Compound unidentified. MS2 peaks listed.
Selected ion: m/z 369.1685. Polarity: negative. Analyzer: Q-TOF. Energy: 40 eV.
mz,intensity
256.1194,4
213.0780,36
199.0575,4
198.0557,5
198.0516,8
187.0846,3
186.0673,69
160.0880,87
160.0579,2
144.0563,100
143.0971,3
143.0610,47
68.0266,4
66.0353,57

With [M+HCOO]- as the ion type, we get M = 369.1685 - 44.9982 = 324.1703.
Accurate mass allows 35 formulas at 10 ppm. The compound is C17H20N6O (+1.4 ppm, 11 rings plus double bonds).
Annotated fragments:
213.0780 C11H9N4O-, loss of C7H12N2O2
186.0673 C10H8N3O-, loss of C8H13N3O2
160.0880 C9H10N3-, loss of C9H11N3O3
144.0563 C8H6N3-, loss of C10H15N3O3
143.0610 C9H7N2-, loss of C9H14N4O3
68.0266 C2H2N3-, loss of C16H19N3O3
66.0353 C4H4N-, loss of C14H17N5O3
The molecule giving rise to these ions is CC(NC(=O)NCCn1cccc1)c1cccc(-n2cncn2)c1 (C17H20N6O).
